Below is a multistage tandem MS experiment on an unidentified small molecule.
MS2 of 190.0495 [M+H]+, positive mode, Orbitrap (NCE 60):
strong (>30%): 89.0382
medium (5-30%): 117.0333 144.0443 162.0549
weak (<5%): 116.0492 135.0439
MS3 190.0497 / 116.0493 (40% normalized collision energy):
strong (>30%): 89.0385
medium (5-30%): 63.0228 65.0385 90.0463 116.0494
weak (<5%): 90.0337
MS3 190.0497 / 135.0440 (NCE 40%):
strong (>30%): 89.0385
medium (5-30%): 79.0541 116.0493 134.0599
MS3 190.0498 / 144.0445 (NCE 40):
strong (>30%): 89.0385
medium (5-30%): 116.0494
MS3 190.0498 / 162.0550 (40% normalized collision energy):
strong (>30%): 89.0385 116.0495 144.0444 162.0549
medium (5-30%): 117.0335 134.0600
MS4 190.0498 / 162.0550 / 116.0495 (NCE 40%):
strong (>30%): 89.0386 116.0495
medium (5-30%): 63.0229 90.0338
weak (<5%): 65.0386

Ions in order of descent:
C10H8NO3+, minus C2H2O3 gives C8H6N+
C10H8NO3+, minus C2HNO gives C8H7O2+
C10H8NO3+, minus CH2O2 gives C9H6NO+
C10H8NO3+, minus CO gives C9H8NO2+, minus CH2O2 gives C8H6N+
Q: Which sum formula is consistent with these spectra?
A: C10H7NO3
Q: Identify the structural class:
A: Organoheterocyclic compounds / Isoquinolines and derivatives
Q: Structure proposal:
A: O=C(O)c1cc2ccccc2c(=O)[nH]1
